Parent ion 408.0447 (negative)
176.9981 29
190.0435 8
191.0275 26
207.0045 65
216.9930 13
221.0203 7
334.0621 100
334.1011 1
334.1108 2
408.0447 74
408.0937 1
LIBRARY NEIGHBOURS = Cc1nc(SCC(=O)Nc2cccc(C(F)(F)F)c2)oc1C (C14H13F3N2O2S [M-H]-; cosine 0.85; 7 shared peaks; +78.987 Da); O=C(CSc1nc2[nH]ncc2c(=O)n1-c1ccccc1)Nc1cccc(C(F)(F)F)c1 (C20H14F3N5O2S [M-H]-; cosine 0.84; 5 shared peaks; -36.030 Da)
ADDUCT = [M-H]-
CANDIDATE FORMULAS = C12H16N3O11P (-0.7 ppm), C18H14F3N3OS2 (-2.6 ppm), C11H16Cl2F3N5O4 (-2.9 ppm), C18H6F3N7O2 (-3.7 ppm); 114 CHNOPSFCl formulas within 5 ppm
FORMULA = C18H14F3N3OS2
SMILES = O=C(CSc1ncnc2sc3c(c12)CCC3)Nc1cccc(C(F)(F)F)c1
INSTRUMENT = Orbitrap ID-X
COLLISION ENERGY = 20% (normalized)
